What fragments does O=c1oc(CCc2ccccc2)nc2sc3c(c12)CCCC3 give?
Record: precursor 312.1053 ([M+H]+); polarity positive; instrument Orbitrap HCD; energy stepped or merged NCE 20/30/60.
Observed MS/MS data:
{"x": [91.0539, 97.0101, 105.0695, 118.0648, 119.0727, 125.0416, 135.0261, 152.0527, 163.0212, 180.0478, 294.0953, 312.1059],
 "i": [9, 2, 25, 4, 3, 5, 4, 5, 5, 60, 16, 100],
 "assignment": ["C7H7+", "", "C8H9+", "", "", "", "", "", "", "C9H10NOS+", "C18H16NOS+", "C18H18NO2S+"]}
